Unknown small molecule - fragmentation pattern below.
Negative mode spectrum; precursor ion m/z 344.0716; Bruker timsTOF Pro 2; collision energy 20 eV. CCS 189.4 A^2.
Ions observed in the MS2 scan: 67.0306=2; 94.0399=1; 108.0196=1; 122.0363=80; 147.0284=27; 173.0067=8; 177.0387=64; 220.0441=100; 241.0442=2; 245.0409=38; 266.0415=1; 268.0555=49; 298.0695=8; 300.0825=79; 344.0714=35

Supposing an [M-H]- ion, M works out to 344.0716 + 1.0073 = 345.0789 Da.
We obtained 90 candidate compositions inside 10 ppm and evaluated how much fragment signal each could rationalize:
C8H17ClFN7O3S +0.8 ppm, 100%
C14H9F2N7O2 +0.9 ppm, 100%
C16H15N3O4S +1.6 ppm, 100%
C12H14F2N5O3P -3.9 ppm, 100%
Both C16H15N3O4S and C14H9F2N7O2 annotate the same product ions, yet the formula is C16H15N3O4S (+1.6 ppm, RDBE 11).
Diagnostic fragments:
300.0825 C15H14N3O2S-, loss of carbon dioxide (CO2)
268.0555 C14H10N3OS-, loss of C2H4O3
220.0441 C11H10NO2S-, loss of C5H4N2O2
177.0387 C10H9OS-, loss of C6H5N3O3
173.0067 C10H5OS-, loss of C6H9N3O3
147.0284 C9H7S-, loss of C7H7N3O4
122.0363 C5H4N3O-, loss of C11H10O3S
Likely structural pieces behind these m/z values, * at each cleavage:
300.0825 *Cn1ccc(NC(=O)c2sc3ccccc3c2COC)n1
268.0555 *Cc1c(C(=O)Nc2ccn(C*)n2)sc2ccccc12
220.0441 *NC(=O)c1sc2ccccc2c1COC
177.0387 *c1sc2ccccc2c1COC
Correct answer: COCc1c(C(=O)Nc2ccn(CC(=O)O)n2)sc2ccccc12 with formula C16H15N3O4S
